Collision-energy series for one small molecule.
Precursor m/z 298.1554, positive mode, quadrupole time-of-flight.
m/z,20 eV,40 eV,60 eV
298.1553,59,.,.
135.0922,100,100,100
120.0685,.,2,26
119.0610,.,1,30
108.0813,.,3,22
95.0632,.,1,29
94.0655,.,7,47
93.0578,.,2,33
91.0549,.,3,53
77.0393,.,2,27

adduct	[M+H]+
fragments	135.0922 C8H11N2+, 120.0685 C7H8N2+, 119.0610 C7H7N2+, 108.0813 C7H10N+, 94.0655 C6H8N+, 93.0578 C6H7N+, 91.0549 C7H7+, 77.0393 C6H5+
formula	C17H19N3O2
smiles	Cn1ncc2c1CCCC2NC(=O)C1Cc2ccccc2O1
